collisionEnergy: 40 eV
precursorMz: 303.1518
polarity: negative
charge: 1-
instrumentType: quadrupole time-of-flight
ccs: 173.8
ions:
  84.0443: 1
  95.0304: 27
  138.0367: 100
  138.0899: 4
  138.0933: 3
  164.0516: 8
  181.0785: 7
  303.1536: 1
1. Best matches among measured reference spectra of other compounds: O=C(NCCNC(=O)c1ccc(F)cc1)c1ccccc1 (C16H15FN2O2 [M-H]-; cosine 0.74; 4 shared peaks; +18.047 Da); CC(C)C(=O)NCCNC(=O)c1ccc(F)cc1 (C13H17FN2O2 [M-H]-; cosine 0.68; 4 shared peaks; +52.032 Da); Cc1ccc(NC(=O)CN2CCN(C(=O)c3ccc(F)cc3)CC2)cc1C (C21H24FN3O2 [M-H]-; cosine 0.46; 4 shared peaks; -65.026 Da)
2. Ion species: [M-H]-
3. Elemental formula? C17H21FN2O2
4. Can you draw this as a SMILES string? C1(C)(C(=O)NCCNC(=O)c2ccc(F)cc2)CC=CCC1
5. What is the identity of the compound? 4-fluoro-N-{2-[(1-methylcyclohex-3-en-1-yl)formamido]ethyl}benzamide
